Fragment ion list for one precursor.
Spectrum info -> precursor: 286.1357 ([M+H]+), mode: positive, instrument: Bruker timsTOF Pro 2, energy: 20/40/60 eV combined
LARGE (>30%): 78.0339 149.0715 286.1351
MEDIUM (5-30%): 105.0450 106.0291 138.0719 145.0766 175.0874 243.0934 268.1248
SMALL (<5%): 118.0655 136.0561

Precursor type [M+H]+; M(neutral) = 286.1357 - 1.0073 = 285.1284 Da.
Against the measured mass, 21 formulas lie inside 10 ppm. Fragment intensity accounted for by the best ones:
C13H17F2N3O2 -1.6 ppm, 87%
C16H16FN3O +2.4 ppm, 100%
C11H19N5O2S +8.7 ppm, 87%
C13H20FN3OS -9.4 ppm, 87%
Best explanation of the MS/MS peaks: C16H16FN3O (+2.4 ppm, RDBE 10).
Explained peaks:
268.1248 C16H15FN3+, loss of water (H2O)
243.0934 C14H12FN2O+, loss of C2H5N
175.0874 C10H11N2O+, loss of C6H6FN
149.0715 C8H9N2O+, loss of C8H8FN
138.0719 C8H9FN+, loss of C8H8N2O
136.0561 C8H7FN+, loss of C8H10N2O
106.0291 C6H4NO+, loss of C10H13FN2
105.0450 C6H5N2+, loss of C10H12FNO
78.0339 C5H4N+, loss of C11H13FN2O
Structural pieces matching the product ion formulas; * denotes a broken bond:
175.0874 *CCN(CC*)C(=O)c1ccccn1
106.0291 *C(=O)c1ccccn1
78.0339 *c1ccccn1
Name: 1-(4-fluorophenyl)-4-(pyridine-2-carbonyl)piperazine; Formula: C16H16FN3O; SMILES: O=C(c1ccccn1)N1CCN(c2ccc(F)cc2)CC1
